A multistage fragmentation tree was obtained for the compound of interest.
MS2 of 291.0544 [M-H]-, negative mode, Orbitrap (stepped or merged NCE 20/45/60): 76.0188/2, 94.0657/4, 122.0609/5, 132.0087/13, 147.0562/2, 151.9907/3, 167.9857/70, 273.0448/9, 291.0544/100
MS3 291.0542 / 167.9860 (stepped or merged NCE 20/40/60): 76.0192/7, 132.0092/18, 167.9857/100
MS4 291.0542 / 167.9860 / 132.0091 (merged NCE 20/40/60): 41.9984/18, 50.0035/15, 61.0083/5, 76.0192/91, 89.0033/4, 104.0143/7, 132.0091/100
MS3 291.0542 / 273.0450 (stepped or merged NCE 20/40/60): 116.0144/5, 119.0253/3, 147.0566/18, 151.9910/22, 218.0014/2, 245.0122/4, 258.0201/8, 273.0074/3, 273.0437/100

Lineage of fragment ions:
C14H12ClN2O3-, minus C7H9NO gives C7H3ClNO2-, minus ClH gives C7H2NO2-
C14H12ClN2O3-, minus H2O gives C14H10ClN2O2-
Question: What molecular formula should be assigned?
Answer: C14H13ClN2O3
Question: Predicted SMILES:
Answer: CCc1cc(C(=O)Nc2ccc(Cl)cc2O)cc(=O)[nH]1
